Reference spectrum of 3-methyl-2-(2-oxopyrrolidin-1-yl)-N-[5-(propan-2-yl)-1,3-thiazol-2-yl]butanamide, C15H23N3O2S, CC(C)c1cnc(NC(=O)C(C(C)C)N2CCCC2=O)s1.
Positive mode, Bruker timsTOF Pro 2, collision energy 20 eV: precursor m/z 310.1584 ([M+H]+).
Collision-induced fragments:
310.159 / 14% [C15H24N3O2S+]
292.148 / 10% [C15H22N3OS+]
168.102 / 45% [C9H14NO2+]
143.064 / 9% [C6H11N2S+]
140.107 / 100% [C8H14NO+]
Collision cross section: 174.4
